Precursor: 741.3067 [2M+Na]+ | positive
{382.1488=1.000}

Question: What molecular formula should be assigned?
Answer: C17H21N5O4
Question: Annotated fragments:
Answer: 382.1488 C17H21N5NaO4+
Question: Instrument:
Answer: Bruker timsTOF Pro 2
Question: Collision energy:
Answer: 40 eV
Question: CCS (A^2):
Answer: 247.4
